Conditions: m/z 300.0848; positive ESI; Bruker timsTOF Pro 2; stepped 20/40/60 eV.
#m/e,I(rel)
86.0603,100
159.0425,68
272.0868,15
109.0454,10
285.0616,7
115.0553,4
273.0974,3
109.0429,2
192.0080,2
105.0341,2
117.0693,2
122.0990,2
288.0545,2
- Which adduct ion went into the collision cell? [M+H-H2O]+
- Which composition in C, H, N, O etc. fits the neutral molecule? C14H14F3NO4
- What's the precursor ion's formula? C14H13F3NO3+
- Main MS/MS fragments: 272.0868 C13H13F3NO2+; 86.0603 C4H8NO+
- Please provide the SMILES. O=C(O)C1COCCN1C(=O)Cc1ccc(C(F)(F)F)cc1
- Annotated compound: 4-{2-[4-(trifluoromethyl)phenyl]acetyl}morpholine-3-carboxylic acid
